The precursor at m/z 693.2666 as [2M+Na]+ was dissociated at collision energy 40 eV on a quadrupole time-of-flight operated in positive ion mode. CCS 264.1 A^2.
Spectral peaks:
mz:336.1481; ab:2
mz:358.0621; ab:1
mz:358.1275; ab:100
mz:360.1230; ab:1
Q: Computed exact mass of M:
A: 335.1382
Q: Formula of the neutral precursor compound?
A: C18H17N5O2
Q: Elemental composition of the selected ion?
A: C36H34N10NaO4+
Q: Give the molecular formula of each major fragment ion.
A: 358.1275 C18H17N5NaO2+
